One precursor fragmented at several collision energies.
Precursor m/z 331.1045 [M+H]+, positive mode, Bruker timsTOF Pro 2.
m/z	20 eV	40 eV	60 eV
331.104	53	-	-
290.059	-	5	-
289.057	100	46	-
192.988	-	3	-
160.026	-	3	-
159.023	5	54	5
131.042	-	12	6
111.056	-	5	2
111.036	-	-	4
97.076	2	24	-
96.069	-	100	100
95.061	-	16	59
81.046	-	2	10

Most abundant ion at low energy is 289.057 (C10H11F2N4O2S+); at high energy it is 96.069 (C5H8N2+).
fragments	289.057 C10H11F2N4O2S+, 131.042 C5H5F2N2+, 97.076 C5H9N2+, 96.069 C5H8N2+
formula	C13H16F2N4O2S
smiles	Cc1nn(C(C)C)c(C)c1S(=O)(=O)Nc1cc(F)nc(F)c1
